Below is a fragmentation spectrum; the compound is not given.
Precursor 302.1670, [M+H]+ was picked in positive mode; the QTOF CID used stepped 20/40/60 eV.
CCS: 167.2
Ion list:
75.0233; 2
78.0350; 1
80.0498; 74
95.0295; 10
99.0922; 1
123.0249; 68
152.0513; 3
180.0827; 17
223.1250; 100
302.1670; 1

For [M+H]+ the neutral molecule weighs 302.1670 - 1.0073 = 301.1597.
Searched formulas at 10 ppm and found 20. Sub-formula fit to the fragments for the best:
C14H21F2N3O2 -1.5 ppm, 100%
C17H20FN3O +2.3 ppm, 100%
C15H25FNO2P -3.2 ppm, 99%
C17H23N3S -5.1 ppm, 96%
C14H24FN3OS -8.9 ppm, 100%
Fragment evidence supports C17H20FN3O and C14H21F2N3O2 equally; accepted formula C17H20FN3O at +2.3 ppm with RDBE 9.
Annotated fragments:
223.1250 C12H16FN2O+, loss of C5H5N
180.0827 C10H11FNO+, loss of C7H10N2
123.0249 C7H4FO+, loss of C10H17N3
95.0295 C6H4F+, loss of C11H17N3O
80.0498 C5H6N+, loss of C12H15FN2O
Candidate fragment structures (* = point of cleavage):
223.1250 *N1CCCN(C(=O)c2ccccc2F)CC1
123.0249 *C(=O)c1ccccc1F
95.0295 *c1ccccc1F
80.0498 *Cc1cc[nH]c1
Hit: 1-(2-fluorobenzoyl)-4-[(1H-pyrrol-3-yl)methyl]-1,4-diazepane, C17H20FN3O, O=C(c1ccccc1F)N1CCCN(Cc2cc[nH]c2)CC1
